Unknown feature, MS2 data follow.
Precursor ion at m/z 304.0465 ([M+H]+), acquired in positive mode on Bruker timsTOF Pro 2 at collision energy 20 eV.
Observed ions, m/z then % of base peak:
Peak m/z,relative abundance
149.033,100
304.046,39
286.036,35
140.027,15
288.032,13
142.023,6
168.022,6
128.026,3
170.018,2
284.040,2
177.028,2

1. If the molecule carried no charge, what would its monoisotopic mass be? 303.0386
2. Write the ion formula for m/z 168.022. C8H7ClNO+
3. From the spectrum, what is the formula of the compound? C12H9ClF3N3O
4. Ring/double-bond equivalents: 8
5. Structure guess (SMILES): O=C(Cn1ccc(C(F)(F)F)n1)Nc1cccc(Cl)c1
